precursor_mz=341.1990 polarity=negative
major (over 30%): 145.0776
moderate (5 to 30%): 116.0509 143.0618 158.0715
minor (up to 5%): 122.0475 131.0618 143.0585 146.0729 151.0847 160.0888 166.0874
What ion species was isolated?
[M-H]-
Neutral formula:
C19H26N4O2
Neutral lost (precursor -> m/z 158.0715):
C10H17NO2
2D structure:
CC(=O)NC1(C(=O)NCc2nc3cc(C)ccc3n2C)CCCCC1
Which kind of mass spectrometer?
Bruker timsTOF Pro 2
CE:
60 eV
Collision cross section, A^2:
190.5
